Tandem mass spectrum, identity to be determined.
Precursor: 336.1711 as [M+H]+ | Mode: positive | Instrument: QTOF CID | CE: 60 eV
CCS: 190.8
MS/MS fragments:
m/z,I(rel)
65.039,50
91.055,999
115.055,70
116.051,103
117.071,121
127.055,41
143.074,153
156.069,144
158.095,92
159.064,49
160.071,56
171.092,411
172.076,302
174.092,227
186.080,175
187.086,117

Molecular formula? C20H21N3O2. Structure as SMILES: CC(C)c1ccc2nc(CC(=O)NCc3ccccc3)[nH]c(=O)c2c1. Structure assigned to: N-benzyl-2-[4-oxo-6-(propan-2-yl)-3,4-dihydroquinazolin-2-yl]acetamide.
